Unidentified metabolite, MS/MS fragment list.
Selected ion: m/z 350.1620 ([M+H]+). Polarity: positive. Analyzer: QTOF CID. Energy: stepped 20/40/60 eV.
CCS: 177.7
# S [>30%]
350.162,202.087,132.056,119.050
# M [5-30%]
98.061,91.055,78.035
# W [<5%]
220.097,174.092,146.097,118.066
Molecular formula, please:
C19H19N5O2
Top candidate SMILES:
O=C(NCc1nnc2ccccn12)c1cccc(CN2CCCC2=O)c1
